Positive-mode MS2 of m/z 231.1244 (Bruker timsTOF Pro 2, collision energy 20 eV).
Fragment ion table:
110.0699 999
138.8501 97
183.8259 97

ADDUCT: [M+H-H2O]+
CANDIDATE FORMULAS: C12H16N4O2 (+1.5 ppm), C11H21ClN2O2 (-5.9 ppm), C7H16F4N4O (+6.7 ppm); 8 CHNOPSFCl formulas within 10 ppm
FORMULA: C12H16N4O2
FRAGMENTS: 110.0699 C5H8N3+
RDBE: 7
GROUPS: amide; furan
SMILES: CCn1ncnc1CNC(=O)c1c(C)coc1C
